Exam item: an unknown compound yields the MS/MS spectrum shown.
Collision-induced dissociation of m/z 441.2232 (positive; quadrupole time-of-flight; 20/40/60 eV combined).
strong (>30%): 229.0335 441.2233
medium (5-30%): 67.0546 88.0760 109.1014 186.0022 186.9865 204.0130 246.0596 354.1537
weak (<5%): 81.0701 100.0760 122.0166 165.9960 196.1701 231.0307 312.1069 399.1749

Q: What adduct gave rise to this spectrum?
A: [M+H]+
Q: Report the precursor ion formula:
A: C22H34FN2O4S+
Q: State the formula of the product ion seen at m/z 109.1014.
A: C8H13+
Q: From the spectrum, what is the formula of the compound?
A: C22H33FN2O4S
Q: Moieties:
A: amide; tertiary amine; benzene ring; morpholine; aryl fluoride
Q: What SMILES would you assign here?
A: CC(C)S(=O)(=O)c1ccc(F)c(C(=O)NCC2(CN3CCOCC3)CCCCC2)c1
